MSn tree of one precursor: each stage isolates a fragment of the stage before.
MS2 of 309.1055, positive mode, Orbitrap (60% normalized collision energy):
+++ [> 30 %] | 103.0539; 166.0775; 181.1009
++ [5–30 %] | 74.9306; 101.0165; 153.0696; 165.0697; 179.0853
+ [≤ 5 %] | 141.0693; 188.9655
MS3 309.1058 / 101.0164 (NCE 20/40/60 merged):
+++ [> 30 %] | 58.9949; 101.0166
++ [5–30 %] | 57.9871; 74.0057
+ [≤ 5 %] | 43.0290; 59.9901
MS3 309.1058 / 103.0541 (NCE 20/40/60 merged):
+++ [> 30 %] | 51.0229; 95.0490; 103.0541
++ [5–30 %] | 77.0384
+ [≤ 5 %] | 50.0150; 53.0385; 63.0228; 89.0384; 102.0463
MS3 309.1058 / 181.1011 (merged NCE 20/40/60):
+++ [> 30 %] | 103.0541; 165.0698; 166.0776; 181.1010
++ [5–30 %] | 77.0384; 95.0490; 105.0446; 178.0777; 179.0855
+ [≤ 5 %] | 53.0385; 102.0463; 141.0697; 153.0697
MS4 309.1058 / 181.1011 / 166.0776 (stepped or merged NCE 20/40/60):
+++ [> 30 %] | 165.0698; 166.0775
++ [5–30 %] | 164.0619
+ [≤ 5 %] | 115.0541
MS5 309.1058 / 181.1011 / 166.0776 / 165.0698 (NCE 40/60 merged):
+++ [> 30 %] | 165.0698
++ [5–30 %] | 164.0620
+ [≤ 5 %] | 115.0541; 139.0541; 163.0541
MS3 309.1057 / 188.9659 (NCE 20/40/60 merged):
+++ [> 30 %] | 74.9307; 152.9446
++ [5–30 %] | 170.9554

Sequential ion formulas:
C18H17N2OS+, minus C15H12O gives C3H5N2S+
C18H17N2OS+, minus C10H10N2OS gives C8H7+
C18H17N2OS+, minus C4H4N2OS gives C14H13+, minus CH3 gives C13H10+, minus H gives C13H9+
Adduct: [M+H]+
Formula: C18H16N2OS
Smiles: CC(C(=O)Nc1nccs1)(c1ccccc1)c1ccccc1
